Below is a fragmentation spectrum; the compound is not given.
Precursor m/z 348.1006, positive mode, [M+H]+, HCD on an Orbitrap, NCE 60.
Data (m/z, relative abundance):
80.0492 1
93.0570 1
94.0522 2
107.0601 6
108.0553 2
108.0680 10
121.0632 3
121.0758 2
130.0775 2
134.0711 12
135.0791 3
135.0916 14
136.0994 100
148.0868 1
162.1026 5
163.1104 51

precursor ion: C16H18N3O4S+
fragments: 163.1104 C9H13N3+, 162.1026 C9H12N3+, 136.0994 C8H12N2+, 135.0916 C8H11N2+, 135.0791 C7H9N3+, 134.0711 C7H8N3+, 108.0680 C6H8N2+, 107.0601 C6H7N2+
formula: C16H17N3O4S
groups: aniline nitrogen; sulfonamide; benzene ring; pyridine; pyrrolidine
smiles: O=S(=O)(Nc1ccc(N2CCCC2)nc1)c1cccc2c1OCO2
